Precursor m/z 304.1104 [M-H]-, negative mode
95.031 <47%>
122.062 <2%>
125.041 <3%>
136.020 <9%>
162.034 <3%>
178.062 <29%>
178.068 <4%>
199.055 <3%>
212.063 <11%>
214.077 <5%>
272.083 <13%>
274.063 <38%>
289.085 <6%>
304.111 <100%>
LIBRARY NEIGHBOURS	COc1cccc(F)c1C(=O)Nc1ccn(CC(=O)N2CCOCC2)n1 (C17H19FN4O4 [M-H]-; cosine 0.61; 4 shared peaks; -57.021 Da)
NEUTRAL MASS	305.1176
CANDIDATE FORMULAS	C15H16FN3O3 (+0.4 ppm), C12H20ClF4NO (+2.4 ppm), C10H17ClFN7O (+3.2 ppm), C23H15N (-9.1 ppm), C8H19N9S2 (-9.2 ppm); 41 CHNOPSFCl formulas within 10 ppm
FORMULA	C15H16FN3O3
FRAGMENTS	274.063 C13H9FN3O3-, 178.062 C8H8N3O2-, 95.031 C6H4F-
SMILES	COC(=O)c1ccc(NC(C)c2cc(F)ccc2OC)nn1
INSTRUMENT	Bruker timsTOF Pro 2
COLLISION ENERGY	stepped 20/40/60 eV
CCS	173.9
